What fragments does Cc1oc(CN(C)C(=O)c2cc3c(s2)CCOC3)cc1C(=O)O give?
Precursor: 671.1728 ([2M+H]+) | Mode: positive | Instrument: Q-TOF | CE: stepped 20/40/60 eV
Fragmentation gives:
[336.0905, 100] [C16H18NO5S+],[167.0165, 79] [C8H7O2S+],[139.0396, 68] [C7H7O3+],[198.0590, 22] [C9H12NO2S+],[210.0585, 22] [C10H12NO2S+],[121.0286, 4] [C7H5O2+]
Ion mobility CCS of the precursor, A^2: 244.2
